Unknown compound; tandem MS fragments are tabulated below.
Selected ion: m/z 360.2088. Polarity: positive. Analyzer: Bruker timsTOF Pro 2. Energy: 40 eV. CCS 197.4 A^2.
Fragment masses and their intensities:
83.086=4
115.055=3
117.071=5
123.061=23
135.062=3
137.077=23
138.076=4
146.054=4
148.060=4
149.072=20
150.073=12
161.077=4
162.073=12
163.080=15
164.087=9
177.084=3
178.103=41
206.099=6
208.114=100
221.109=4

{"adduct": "[M+H]+", "formula": "C20H26FN3O2", "smiles": "Cc1cc(C2CN(Cc3noc(C4CCCCC4)n3)CCO2)ccc1F"}
